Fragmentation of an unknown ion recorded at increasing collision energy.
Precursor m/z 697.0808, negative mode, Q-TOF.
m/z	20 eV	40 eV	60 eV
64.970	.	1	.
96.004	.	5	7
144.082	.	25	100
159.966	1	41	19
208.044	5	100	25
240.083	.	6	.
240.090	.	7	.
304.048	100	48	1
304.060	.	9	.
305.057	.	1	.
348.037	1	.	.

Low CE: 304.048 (C15H14NO2S2-) most intense. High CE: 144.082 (C10H10N-) most intense.
ADDUCT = [2M-H]-
FRAGMENTS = 304.048 C15H14NO2S2-, 208.044 C10H10NO2S-, 159.966 C5H4O2S2-, 144.082 C10H10N-
FORMULA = C16H15NO4S2
SMILES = O=C(O)Cc1ccc(S(=O)(=O)N2CC3(CC3)c3ccccc32)s1
